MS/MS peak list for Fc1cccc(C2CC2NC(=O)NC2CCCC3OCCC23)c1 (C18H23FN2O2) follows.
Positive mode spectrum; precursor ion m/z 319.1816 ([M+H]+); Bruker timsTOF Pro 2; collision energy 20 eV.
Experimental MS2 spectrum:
s (> 30 %): 152.0879 [C9H11FN+] 319.1818 [C18H24FN2O2+] 142.1233 [C8H16NO+]. m (5–30 %): 195.0931 [C10H12FN2O+] 125.0967 [C8H13O+] 107.0859 [C8H11+] 135.0610 [C9H8F+]. w (≤ 5 %): 79.0544 [C6H7+].
Collision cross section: 176.3
